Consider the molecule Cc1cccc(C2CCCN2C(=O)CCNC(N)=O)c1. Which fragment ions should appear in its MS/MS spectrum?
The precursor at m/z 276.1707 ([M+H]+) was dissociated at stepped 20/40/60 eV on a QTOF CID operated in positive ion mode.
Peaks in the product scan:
M/Z|RA
145.1020|100
259.1446|88
233.1651|50
105.0706|40
130.0781|30
162.1282|16
117.0704|16
129.0703|15
115.0543|13
216.1386|11
91.0550|10
143.0860|8
128.0628|7
127.0528|4
204.1387|4
70.0654|4
167.0823|4
79.0545|3
103.0546|3
77.0392|3
